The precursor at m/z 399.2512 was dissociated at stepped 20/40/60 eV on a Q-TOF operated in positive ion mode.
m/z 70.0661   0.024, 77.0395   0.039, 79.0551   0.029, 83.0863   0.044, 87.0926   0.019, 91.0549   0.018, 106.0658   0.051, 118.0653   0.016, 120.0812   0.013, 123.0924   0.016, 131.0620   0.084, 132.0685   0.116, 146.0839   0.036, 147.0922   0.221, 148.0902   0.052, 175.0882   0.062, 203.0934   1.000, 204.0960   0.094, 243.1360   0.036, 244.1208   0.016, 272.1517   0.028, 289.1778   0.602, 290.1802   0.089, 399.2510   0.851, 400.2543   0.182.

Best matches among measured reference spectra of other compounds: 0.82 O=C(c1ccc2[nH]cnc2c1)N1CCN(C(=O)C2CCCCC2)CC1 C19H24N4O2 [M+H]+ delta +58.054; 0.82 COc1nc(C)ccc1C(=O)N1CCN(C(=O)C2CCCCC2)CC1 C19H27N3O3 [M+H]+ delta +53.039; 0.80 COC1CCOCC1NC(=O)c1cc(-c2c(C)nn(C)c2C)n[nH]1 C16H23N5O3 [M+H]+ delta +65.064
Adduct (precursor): [M+H]+
Monoisotopic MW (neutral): 398.2430
Possible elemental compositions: C21H30N6O2 (+2.3 ppm), C18H40ClN2O3P (-6.5 ppm), C23H39ClOS (+7.3 ppm), C19H29F3N6 (+8.4 ppm); 53 CHNOPSFCl formulas within 10 ppm
Formula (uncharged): C21H30N6O2
Can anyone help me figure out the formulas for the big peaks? 289.1778 C14H21N6O+; 203.0934 C10H11N4O+; 175.0882 C10H11N2O+; 148.0902 C10H12O+; 147.0922 C9H11N2+; 132.0685 C8H8N2+; 106.0658 C7H8N+; 83.0863 C6H11+
Index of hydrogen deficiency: 10
Enter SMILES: Cc1nn(C)c(C)c1-c1cc(C(=O)NC2CCN(C(=O)C3CCCCC3)C2)[nH]n1
Common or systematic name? N-(1-cyclohexanecarbonylpyrrolidin-3-yl)-1',3',5'-trimethyl-1H,1'H-[3,4'-bipyrazole]-5-carboxamide
